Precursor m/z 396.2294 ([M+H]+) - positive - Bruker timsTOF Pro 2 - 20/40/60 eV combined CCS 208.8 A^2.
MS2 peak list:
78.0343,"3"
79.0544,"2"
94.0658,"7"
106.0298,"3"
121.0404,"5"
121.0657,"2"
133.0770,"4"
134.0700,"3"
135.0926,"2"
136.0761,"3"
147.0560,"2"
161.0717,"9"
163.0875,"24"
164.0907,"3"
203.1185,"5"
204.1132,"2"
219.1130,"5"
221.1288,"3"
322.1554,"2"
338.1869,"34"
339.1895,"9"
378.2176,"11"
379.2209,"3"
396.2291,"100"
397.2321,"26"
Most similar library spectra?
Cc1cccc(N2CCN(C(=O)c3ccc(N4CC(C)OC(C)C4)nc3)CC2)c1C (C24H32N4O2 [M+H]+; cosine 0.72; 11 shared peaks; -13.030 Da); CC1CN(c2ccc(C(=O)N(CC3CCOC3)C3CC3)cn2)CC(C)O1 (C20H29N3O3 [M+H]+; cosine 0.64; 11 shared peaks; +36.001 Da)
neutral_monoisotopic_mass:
395.2209
Deduce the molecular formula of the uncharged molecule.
C23H29N3O3
Which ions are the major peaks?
378.2176 C23H28N3O2+, 338.1869 C20H24N3O2+, 219.1130 C12H15N2O2+, 203.1185 C12H15N2O+, 163.0875 C9H11N2O+, 161.0717 C9H9N2O+, 121.0404 C6H5N2O+, 94.0658 C6H8N+
Proposed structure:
CC1CN(c2ccc(C(=O)N3CC(C)OC(c4ccccc4)C3)cn2)CC(C)O1
